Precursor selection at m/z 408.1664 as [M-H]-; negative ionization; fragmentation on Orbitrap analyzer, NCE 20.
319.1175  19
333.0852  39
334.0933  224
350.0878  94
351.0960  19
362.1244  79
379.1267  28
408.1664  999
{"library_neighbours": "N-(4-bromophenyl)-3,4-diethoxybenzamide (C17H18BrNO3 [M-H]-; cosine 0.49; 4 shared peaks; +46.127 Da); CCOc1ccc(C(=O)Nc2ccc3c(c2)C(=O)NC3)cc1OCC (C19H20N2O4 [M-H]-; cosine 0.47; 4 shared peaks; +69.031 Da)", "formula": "C21H23N5O4", "fragments": "362.1244 C19H16N5O3-; 350.0878 C17H12N5O4-; 334.0933 C17H12N5O3-", "groups": "amide, aniline nitrogen, benzene ring", "smiles": "Cc1n[nH]c(=O)nc1Nc1cc(OCC)c(NC(=O)c2ccccc2)cc1OCC"}
